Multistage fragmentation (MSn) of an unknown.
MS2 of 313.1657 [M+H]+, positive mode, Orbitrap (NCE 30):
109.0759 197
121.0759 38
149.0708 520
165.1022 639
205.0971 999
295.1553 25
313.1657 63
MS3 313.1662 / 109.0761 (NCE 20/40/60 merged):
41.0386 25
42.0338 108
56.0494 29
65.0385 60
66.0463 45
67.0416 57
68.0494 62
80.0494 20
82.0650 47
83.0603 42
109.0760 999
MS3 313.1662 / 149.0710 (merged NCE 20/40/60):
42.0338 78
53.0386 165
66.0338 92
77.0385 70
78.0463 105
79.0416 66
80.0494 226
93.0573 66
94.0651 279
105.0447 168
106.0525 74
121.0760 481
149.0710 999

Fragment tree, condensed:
C17H21N4O2+, minus C11H12N2O2 gives C6H9N2+
C17H21N4O2+, minus C9H12N2O gives C8H9N2O+
1. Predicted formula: C17H20N4O2
2. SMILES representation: N1(C(=O)C2CC2c2ccnn2C)CCCc2cc(OC)cnc21
